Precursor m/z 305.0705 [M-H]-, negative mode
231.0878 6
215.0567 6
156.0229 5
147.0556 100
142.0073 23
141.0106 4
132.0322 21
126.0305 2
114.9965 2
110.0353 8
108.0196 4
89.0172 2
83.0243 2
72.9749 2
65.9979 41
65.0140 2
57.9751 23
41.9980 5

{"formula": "C13H14N4O3S", "smiles": "c1(=O)cc(N)[nH]c(SCC(=O)Nc2cccc(OC)c2)n1", "instrument": "Orbitrap ID-X", "collision_energy": "NCE 60%"}
